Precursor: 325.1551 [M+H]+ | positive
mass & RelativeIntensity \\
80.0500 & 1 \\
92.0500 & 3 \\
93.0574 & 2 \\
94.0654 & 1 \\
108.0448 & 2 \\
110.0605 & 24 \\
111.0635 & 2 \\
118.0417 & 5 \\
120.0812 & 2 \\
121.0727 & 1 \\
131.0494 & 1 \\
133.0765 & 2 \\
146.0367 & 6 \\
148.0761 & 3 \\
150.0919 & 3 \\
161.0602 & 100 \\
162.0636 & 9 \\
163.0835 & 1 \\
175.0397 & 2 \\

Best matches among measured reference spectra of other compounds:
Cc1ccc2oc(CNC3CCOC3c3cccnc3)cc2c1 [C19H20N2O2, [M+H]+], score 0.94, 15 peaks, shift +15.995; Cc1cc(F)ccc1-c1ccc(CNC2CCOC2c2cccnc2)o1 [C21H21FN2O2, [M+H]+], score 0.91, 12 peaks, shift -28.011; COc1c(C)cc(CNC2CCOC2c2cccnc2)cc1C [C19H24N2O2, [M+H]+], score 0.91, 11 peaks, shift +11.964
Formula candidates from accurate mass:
C19H20N2O3 (+1.3 ppm), C17H25O4P (-3.8 ppm), C14H21ClN6O (+4.0 ppm), C12H17FN8O2 (+6.1 ppm); 42 CHNOPSFCl formulas within 10 ppm
Composition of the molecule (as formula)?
C19H20N2O3
Can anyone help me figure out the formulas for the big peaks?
161.0602 C10H9O2+; 146.0367 C9H6O2+; 110.0605 C6H8NO+
Moieties:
methoxy, secondary amine, benzene ring, pyridine, furan
SMILES:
COc1ccc2oc(CNC3CCOC3c3cccnc3)cc2c1
Title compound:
(2R,3S)-N-[(5-methoxy-1-benzofuran-2-yl)methyl]-2-(pyridin-3-yl)oxolan-3-amine
Instrument:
Bruker timsTOF Pro 2
Energy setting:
40 eV
CCS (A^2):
169.3
